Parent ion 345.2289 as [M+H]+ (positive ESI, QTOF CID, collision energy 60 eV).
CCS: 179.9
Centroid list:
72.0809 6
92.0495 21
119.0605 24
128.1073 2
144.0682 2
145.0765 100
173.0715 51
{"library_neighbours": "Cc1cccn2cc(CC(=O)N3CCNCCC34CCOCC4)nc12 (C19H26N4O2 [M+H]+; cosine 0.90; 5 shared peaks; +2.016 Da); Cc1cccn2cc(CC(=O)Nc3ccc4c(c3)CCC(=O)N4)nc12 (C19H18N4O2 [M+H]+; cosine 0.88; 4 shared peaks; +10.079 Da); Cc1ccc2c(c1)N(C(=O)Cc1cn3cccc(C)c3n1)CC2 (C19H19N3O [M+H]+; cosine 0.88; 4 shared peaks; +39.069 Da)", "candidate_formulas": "C19H28N4O2 (+1.2 ppm), C14H31F3N4S (-1.5 ppm), C17H33N2O3P (-3.6 ppm); 23 CHNOPSFCl formulas within 10 ppm", "formula": "C19H28N4O2", "precursor_ion": "C19H29N4O2+", "fragments": "173.0715 C10H9N2O+, 145.0765 C9H9N2+, 119.0605 C7H7N2+, 92.0495 C6H6N+, 72.0809 C4H10N+", "smiles": "Cc1cccn2cc(CC(=O)N(CCN(C)C)CC3CCCO3)nc12", "name": "N-[2-(dimethylamino)ethyl]-2-{8-methylimidazo[1,2-a]pyridin-2-yl}-N-[(oxolan-2-yl)methyl]acetamide"}
